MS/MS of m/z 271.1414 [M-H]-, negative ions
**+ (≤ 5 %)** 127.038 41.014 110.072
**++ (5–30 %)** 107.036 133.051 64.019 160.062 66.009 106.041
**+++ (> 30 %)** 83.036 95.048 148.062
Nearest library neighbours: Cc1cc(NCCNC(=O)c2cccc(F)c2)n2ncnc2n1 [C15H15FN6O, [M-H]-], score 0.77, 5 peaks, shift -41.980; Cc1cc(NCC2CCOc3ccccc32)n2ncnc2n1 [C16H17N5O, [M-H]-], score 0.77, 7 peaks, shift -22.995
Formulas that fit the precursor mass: C11H20N4O4 (+0.8 ppm), C9H22F2N4OS (+1.6 ppm), C8H21FN4O5 (-3.4 ppm), C12H16N8 (-4.1 ppm); 5 CHNOPSFCl formulas within 5 ppm
Formula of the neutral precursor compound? C12H16N8
Determine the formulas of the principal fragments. 148.062 C6H6N5-; 133.051 C6H5N4-; 95.048 C4H5N3-
Functional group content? pyrimidine
Please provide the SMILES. Cc1cc(NCCc2nnc(C)n2C)n2ncnc2n1
Instrument: Orbitrap ID-X
Energy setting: 60% (normalized)
